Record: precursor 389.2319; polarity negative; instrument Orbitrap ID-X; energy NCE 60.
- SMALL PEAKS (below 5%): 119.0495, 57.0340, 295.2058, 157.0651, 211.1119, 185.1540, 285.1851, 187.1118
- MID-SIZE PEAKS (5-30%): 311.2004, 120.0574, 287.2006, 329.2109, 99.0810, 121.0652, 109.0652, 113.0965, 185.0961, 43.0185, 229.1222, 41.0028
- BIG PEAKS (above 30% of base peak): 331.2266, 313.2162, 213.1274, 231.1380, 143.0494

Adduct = [M-H]-
Formula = C23H34O5
Smiles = CCCCCC(O)CCC1C(O)CC2Cc3c(cccc3OCC(=O)O)CC21
Name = Treprostinil
